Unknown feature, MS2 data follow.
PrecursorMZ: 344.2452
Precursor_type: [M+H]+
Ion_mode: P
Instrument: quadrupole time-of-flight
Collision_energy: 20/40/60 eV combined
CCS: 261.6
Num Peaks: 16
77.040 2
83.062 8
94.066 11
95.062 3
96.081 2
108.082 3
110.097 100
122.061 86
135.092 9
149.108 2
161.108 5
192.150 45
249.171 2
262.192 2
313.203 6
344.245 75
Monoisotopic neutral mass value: 343.2372. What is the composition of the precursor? C19H30N5O+. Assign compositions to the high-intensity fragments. 192.150 C11H18N3+, 122.061 C7H8NO+, 110.097 C7H12N+. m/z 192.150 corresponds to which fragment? C11H18N3+. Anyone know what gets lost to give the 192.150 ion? C8H12N2O. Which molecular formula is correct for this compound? C19H29N5O. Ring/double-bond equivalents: 8. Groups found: amide; tertiary amine; piperidine; imidazole. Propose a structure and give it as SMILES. Cc1ccn(C)c1C(=O)N(C)CC1CCCN(C)C1c1cncn1C.
